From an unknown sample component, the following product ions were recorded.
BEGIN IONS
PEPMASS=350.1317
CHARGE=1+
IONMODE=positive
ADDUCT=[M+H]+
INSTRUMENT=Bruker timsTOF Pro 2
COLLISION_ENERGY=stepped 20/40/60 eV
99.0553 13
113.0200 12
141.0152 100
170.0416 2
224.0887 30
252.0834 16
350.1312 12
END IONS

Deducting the [M+H]+ adduct from the precursor gives 350.1317 - 1.0073 = 349.1244 Da.
The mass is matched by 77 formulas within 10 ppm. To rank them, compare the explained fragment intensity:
C12H15N9O4 -0.8 ppm, 100%
C17H17F2N3O3 +1.8 ppm, 100%
C11H19N5O8 +3.0 ppm, 100%
C15H14F3N7 -5.3 ppm, 100%
Equal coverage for C17H17F2N3O3 and C12H15N9O4 in the MS/MS; the formula we report is C17H17F2N3O3 (+1.8 ppm, RDBE 10).
Given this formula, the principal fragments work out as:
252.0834 C13H12F2NO2+, loss of C4H6N2O
224.0887 C12H12F2NO+, loss of C5H6N2O2
141.0152 C7H3F2O+, loss of C10H15N3O2
113.0200 C6H3F2+, loss of C11H15N3O3
99.0553 C4H7N2O+, loss of C13H11F2NO2
Matched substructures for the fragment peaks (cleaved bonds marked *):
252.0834 *C(=O)C1CCN(C(=O)c2c(F)cccc2F)CC1
224.0887 *C1CCN(C(=O)c2c(F)cccc2F)CC1
141.0152 *C(=O)c1c(F)cccc1F
113.0200 *c1c(F)cccc1F
The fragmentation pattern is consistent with Cc1cc(NC(=O)C2CCN(C(=O)c3c(F)cccc3F)CC2)no1, formula C17H17F2N3O3.
